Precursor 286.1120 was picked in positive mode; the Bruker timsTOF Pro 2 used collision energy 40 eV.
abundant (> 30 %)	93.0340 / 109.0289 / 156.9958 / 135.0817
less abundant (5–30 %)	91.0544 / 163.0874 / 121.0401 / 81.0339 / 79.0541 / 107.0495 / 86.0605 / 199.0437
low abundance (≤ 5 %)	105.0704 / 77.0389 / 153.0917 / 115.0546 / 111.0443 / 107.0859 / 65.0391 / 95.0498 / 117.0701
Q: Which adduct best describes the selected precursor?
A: [M+H]+
Q: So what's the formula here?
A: C13H19NO4S
Q: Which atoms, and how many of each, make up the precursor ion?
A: C13H20NO4S+
Q: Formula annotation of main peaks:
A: 199.0437 C9H11O3S+; 156.9958 C6H5O3S+; 135.0817 C9H11O+; 107.0495 C7H7O+; 93.0340 C6H5O+; 91.0544 C7H7+; 86.0605 C4H8NO+; 79.0541 C6H7+
Q: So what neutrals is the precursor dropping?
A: C4H9NO (morpholine) to 199.0437
Q: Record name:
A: 4-(4-propoxybenzenesulfonyl)morpholine
Q: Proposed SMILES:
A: N1(S(=O)(=O)c2ccc(OCCC)cc2)CCOCC1
